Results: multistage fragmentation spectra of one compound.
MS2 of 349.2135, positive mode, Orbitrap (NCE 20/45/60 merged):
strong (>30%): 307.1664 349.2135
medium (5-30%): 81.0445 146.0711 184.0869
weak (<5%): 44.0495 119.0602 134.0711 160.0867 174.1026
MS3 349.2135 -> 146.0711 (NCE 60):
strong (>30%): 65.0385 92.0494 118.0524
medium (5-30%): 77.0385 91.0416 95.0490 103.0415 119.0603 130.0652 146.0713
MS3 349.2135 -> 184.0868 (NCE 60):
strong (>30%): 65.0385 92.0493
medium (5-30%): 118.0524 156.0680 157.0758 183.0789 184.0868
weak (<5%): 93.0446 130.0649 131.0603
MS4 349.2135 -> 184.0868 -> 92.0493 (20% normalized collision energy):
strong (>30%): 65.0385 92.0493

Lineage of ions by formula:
C20H25N6+ -(C12H17N3)-> C8H8N3+
C20H25N6+ -(C9H15N3)-> C11H10N3+ -(C5H4N2)-> C6H6N+
{"adduct": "[M+H]+", "formula": "C20H24N6", "smiles": "C1C2CN(c3nc4ccccc4n3C(C)C)CC2CN1c1ccncn1"}
